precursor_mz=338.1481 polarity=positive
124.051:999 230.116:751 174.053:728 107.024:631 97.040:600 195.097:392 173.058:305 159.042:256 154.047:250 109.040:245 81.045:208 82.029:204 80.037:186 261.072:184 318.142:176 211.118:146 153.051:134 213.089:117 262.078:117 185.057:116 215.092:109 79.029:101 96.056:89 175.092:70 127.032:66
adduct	[M+H]+
formula	C17H18F3N3O
fragments	230.116 C12H15F3N+; 174.053 C8H7F3N+; 124.051 C5H6N3O+
rdbe	9
smiles	CC(C)(C)C(NC(=O)c1cncnc1)c1cccc(C(F)(F)F)c1
instrument	Bruker timsTOF Pro 2
collision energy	40 eV
ccs	184.7
